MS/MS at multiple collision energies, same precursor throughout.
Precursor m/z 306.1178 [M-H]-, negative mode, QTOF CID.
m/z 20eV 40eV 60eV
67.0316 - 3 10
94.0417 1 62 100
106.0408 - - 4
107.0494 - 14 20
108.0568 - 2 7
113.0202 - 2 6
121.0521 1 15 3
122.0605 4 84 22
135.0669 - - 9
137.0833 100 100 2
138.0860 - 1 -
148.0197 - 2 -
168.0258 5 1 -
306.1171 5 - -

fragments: 137.0833 C6H9N4-; 121.0521 C5H5N4-
formula: C14H15F2N5O
smiles: CN(C)c1ncncc1NC(=O)NCc1cc(F)ccc1F
